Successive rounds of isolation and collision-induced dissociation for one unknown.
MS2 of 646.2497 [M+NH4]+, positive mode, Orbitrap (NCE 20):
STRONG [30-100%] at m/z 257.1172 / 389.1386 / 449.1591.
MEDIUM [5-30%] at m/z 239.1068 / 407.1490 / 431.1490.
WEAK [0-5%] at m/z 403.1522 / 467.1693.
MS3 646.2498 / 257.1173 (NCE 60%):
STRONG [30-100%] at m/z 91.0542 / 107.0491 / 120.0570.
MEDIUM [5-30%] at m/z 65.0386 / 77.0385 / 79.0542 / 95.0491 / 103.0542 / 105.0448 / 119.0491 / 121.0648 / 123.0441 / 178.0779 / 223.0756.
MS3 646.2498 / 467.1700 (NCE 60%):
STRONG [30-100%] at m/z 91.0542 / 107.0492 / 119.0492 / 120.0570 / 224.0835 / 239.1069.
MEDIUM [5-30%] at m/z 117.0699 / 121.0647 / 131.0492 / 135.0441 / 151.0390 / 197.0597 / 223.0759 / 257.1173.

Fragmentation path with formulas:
C32H40NO13+, minus C6H13NO5 gives C26H27O8+
1. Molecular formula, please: C32H36O13
2. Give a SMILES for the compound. CC=C1C(OC2OC(CO)C(O)C(O)C2O)OC=C2C(=O)OCCc3ccc(O)c(c3)Oc3ccc(cc3)CCOC(=O)CC21
